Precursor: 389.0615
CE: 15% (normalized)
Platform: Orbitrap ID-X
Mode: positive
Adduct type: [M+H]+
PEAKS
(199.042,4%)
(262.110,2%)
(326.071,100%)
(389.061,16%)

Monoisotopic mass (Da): 388.0551
Possible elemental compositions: C12H17N6O3PS2 (+0.3 ppm), C15H14F2N2O6S (+0.4 ppm), C18H16N2O4S2 (-2.4 ppm), C13H19F2O7PS (-3.8 ppm), C8H18Cl2F3N6O2P (-4.1 ppm); 113 CHNOPSFCl formulas within 5 ppm
MolecularFormula: C18H16N2O4S2
Give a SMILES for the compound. C[S+]([O-])Cc1cccc(C(=O)NS(=O)(=O)c2cccc3ncccc23)c1
